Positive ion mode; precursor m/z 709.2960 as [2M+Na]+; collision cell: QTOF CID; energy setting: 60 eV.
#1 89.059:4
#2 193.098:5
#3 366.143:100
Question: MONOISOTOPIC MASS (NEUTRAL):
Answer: 343.1532
Question: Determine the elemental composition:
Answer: C18H21N3O4
Question: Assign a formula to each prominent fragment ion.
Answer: 366.143 C18H21N3NaO4+
Question: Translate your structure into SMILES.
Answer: C(=O)(O)c1ccc(CNC(=O)c2cn(C)nc2C2CCOCC2)cc1
